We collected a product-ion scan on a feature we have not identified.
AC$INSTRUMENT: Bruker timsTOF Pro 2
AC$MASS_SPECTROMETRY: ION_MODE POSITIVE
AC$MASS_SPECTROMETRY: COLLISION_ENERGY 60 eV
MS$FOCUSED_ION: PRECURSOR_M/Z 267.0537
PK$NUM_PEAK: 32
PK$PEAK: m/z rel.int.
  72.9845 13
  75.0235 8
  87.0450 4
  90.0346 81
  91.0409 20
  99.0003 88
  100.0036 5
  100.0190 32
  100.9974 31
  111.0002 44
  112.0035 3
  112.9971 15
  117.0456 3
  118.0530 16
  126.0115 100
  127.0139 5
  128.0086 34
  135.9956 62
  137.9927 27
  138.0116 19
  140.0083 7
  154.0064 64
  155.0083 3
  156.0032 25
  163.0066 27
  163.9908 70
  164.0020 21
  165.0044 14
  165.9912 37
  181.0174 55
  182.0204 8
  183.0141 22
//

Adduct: [M+H]+
Neutral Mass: 266.0458
Fragments: 181.0174 C8H6ClN2O+; 163.9908 C8H3ClNO+; 163.0066 C8H4ClN2+
Formula: C12H11ClN2O3
Rdbe: 8
Smiles: COC(=O)CCn1cnc2cc(Cl)ccc2c1=O
